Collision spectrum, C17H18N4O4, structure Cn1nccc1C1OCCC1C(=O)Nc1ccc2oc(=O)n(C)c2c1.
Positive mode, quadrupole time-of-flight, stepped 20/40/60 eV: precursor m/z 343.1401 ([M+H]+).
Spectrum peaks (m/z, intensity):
83.0607 91 (C4H7N2+), 94.0657 64, 95.0612 83 (C5H7N2+), 108.0451 43 (C6H6NO+), 121.0766 62 (C7H9N2+), 122.0240 75, 122.0840 68 (C7H10N2+), 123.0923 105 (C7H11N2+), 133.0771 32 (C8H9N2+), 135.0924 126 (C8H11N2+), 136.0400 64 (C7H6NO2+), 151.0880 30 (C8H11N2O+), 153.1029 361 (C8H13N2O+), 163.0510 415 (C8H7N2O2+), 165.0668 42 (C8H9N2O2+), 191.0461 113 (C9H7N2O3+), 243.0770 58 (C13H11N2O3+), 257.1034 39 (C13H13N4O2+), 325.1301 42 (C17H17N4O3+), 343.1409 999 (C17H19N4O4+)
Collision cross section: 190.9
